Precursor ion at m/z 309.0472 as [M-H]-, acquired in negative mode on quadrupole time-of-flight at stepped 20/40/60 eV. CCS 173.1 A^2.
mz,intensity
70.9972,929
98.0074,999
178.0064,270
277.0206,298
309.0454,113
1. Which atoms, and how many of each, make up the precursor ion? C14H14ClN2O2S-
2. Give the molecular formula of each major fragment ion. 277.0206 C13H10ClN2OS-; 178.0064 C9H5ClNO-; 98.0074 C4H4NS-
3. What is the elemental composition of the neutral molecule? C14H15ClN2O2S
4. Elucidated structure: COCC(NC(=O)c1scnc1C)c1ccc(Cl)cc1
